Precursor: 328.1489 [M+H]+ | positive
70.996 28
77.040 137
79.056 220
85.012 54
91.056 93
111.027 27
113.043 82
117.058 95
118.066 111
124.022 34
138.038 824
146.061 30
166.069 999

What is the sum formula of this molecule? C18H21N3OS. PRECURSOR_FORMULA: C18H22N3OS+. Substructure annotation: amide, pyridine, thiazole. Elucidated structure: CC(NC(=O)C1CC1c1cccnc1)c1nc2c(s1)CCCC2. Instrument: Bruker timsTOF Pro 2. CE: 60 eV. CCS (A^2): 185.6.
